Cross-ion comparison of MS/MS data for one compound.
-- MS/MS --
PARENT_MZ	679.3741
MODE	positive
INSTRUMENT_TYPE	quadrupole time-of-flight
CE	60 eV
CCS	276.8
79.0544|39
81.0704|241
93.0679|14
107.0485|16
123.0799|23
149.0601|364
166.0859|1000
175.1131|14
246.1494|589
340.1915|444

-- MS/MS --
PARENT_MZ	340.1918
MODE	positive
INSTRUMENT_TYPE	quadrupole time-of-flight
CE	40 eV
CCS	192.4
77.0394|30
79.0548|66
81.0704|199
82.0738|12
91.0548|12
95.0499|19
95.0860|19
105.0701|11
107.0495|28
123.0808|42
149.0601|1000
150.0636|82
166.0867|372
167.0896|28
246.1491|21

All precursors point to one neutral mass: 339.1834 from 679.3741 as [2M+H]+, 339.1845 from 340.1918 as [M+H]+.
MolecularFormula: C21H25NO3
Peak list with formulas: from the [2M+H]+ precursor, 340.1915 C21H26NO3+, 246.1494 C15H20NO2+, 166.0859 C9H12NO2+, 149.0601 C9H9O2+, 81.0704 C6H9+
Annotation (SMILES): O=C(NC1CCC(Oc2ccccc2)CC1)c1occ2c1CCCC2
